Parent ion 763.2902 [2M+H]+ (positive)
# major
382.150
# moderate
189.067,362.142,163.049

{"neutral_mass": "381.1413", "formula": "C17H18F3N5O2", "precursor_ion": "C34H37F6N10O4+", "instrument": "Bruker timsTOF Pro 2", "collision_energy": "40 eV", "ccs": "215.0"}
